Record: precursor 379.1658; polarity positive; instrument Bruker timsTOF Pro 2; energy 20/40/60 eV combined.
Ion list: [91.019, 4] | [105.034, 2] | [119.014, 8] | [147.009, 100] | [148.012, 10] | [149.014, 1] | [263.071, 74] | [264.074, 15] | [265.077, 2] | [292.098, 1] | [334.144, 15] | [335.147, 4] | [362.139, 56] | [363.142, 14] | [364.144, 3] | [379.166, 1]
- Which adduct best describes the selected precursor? [M+H]+
- Formula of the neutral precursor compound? C22H22N2O4
- List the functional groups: amide; benzene ring
- Structure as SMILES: Cc1c(-c2ccccc2)oc2c(C(=O)NCC(C)(C)C(N)=O)cccc2c1=O
